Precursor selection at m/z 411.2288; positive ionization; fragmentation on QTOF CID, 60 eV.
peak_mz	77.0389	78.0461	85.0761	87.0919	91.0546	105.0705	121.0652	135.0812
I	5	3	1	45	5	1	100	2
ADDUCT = [M+H]+
FORMULA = C24H30N2O4
PRECURSOR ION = C24H31N2O4+
SMILES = COc1ccc(CCC(=O)N2CCN(C(=O)CCc3ccc(OC)cc3)CC2)cc1
